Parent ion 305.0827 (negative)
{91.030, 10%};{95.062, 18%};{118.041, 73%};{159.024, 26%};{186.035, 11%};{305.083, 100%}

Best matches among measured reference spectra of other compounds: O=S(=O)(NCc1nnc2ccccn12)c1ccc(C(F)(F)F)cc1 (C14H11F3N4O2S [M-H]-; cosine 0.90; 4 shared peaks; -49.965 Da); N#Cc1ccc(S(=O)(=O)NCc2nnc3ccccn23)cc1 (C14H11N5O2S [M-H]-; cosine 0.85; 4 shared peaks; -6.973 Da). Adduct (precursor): [M-H]-. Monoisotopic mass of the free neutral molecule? 306.0899. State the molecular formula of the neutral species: C12H14N6O2S. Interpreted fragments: 186.035 C6H8N3O2S-, 159.024 C5H7N2O2S-, 118.041 C6H4N3-, 95.062 C5H7N2-. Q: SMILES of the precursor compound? c1ccn2c(CNS(=O)(=O)c3cnn(CC)c3)nnc2c1. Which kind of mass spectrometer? Bruker timsTOF Pro 2. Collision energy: stepped 20/40/60 eV. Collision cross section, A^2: 170.2.
